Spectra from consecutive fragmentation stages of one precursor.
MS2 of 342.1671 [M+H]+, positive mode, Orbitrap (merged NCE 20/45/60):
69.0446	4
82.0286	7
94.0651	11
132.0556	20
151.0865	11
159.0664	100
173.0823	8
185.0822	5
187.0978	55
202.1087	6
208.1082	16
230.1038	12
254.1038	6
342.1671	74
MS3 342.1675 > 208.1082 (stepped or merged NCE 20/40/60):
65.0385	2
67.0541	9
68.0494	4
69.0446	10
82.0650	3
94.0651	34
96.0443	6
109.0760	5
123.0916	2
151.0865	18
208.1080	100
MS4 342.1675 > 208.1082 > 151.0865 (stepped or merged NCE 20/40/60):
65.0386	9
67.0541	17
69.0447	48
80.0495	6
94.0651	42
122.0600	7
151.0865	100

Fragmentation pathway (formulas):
C16H20N7O2+ -(C6H6N4)-> C10H14N3O2+ -(C2H3NO)-> C8H11N2O+
- Assigned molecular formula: C16H19N7O2
- Propose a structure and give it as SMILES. Cn1c(N2CCC(Nc3ncnn4cccc34)C2)cc(=O)n(C)c1=O
